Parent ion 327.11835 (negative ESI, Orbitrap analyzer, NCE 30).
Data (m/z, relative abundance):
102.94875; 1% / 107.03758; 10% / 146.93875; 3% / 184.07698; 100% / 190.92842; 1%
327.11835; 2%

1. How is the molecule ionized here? [M-H]-
2. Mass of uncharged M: 328.1245
3. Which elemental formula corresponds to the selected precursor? C18H19N2O2S-
4. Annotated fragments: 184.07698 C12H10NO-; 107.03758 C6H5NO-
5. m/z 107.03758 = C6H5NO-
6. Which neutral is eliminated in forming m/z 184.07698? C6H9NOS
7. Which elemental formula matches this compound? C18H20N2O2S
8. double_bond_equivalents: 10
9. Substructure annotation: aniline nitrogen; benzene ring
10. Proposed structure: S=C(NCC1CCCO1)Nc1ccc(Oc2ccccc2)cc1
11. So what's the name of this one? 1-(4-phenoxyphenyl)-3-(tetrahydrofuran-2-ylmethyl)thiourea
